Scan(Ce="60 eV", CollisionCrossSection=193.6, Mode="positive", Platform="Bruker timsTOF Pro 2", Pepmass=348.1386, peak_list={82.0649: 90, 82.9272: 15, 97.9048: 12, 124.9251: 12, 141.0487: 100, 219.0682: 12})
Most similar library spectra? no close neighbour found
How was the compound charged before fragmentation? [M+H]+
What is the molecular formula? C17H21N3O3S
Q: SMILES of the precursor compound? CC(NC(=O)c1cccn1C)c1ccc(N2CCCS2(=O)=O)cc1
